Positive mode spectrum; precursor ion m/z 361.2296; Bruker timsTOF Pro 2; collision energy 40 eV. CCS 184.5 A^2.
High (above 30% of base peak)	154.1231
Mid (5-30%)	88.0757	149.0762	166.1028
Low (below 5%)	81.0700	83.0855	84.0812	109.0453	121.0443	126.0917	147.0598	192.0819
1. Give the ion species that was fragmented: [M+H]+
2. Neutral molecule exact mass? 360.2213
3. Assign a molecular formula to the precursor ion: C21H30FN2O2+
4. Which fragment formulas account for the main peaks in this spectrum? 166.1028 C10H13FN+, 154.1231 C9H16NO+, 149.0762 C10H10F+, 109.0453 C7H6F+, 88.0757 C4H10NO+
5. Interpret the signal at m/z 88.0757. C4H10NO+
6. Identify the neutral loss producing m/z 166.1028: C11H17NO2
7. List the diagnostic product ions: 109.0453 = fluorobenzyl
8. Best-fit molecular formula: C21H29FN2O2
9. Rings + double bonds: 8
10. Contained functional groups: amide; tertiary amine; benzene ring; morpholine; aryl fluoride
11. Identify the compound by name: N-{[1-(3-fluorophenyl)cyclopropyl]methyl}-2-[1-(morpholin-4-yl)cyclopentyl]acetamide
12. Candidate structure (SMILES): c1ccc(C2(CNC(=O)CC3(N4CCOCC4)CCCC3)CC2)cc1F
